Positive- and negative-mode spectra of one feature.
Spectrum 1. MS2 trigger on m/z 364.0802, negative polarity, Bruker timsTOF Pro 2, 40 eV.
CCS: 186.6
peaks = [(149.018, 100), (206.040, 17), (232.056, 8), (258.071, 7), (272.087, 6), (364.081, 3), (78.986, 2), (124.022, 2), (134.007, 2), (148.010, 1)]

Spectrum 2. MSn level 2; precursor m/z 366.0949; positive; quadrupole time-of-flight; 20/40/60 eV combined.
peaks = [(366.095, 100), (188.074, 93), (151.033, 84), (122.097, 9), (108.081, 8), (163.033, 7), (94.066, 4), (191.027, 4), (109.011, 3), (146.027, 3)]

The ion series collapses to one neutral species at 365.0875 from 364.0802 as [M-H]-; 365.0876 from 366.0949 as [M+H]+.
formula: C16H19N3O3S2
fragments: from the [M+H]+ precursor, 188.074 C8H14NO2S+; 163.033 C8H7N2S+; 151.033 C7H7N2S+; 122.097 C8H12N+; 108.081 C7H10N+
smiles: O=C(CN1CCS(=O)(=O)CC1C1CC1)Nc1nc2ccccc2s1
name: N-(1,3-benzothiazol-2-yl)-2-(3-cyclopropyl-1,1-dioxo-1lambda6-thiomorpholin-4-yl)acetamide
